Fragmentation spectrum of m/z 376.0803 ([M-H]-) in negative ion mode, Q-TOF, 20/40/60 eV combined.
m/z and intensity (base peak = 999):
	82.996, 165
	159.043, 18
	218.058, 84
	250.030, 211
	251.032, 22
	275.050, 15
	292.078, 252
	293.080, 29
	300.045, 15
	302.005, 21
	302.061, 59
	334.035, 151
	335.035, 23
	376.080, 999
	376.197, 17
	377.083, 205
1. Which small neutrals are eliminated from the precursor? C3H6 (propene) to 334.035
2. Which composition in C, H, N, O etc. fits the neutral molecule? C17H19N3O3S2
3. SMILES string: COC(=O)C1=C(C)Nc2nc(SCCC)[nH]c(=O)c2C1c1cccs1
4. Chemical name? methyl 7-methyl-4-oxo-2-(propylsulfanyl)-5-(thiophen-2-yl)-3H,4H,5H,8H-pyrido[2,3-d]pyrimidine-6-carboxylate
